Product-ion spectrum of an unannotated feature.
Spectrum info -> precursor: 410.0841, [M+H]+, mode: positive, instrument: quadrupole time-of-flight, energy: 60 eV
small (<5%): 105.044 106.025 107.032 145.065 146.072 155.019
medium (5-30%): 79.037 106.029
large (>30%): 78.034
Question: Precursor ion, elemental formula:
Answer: C17H20N3O5S2+
Question: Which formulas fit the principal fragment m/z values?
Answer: 106.029 C6H4NO+; 78.034 C5H4N+
Question: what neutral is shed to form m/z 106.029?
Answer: C11H16N2O4S2
Question: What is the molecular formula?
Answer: C17H19N3O5S2
Question: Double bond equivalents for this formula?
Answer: 10
Question: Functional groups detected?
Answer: amide; sulfone; sulfonamide; benzene ring; pyridine; pyrrolidine
Question: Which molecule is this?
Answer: 3-methanesulfonyl-N-[1-(pyridine-2-carbonyl)pyrrolidin-3-yl]benzene-1-sulfonamide
Question: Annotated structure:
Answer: CS(=O)(=O)c1cccc(S(=O)(=O)NC2CCN(C(=O)c3ccccn3)C2)c1
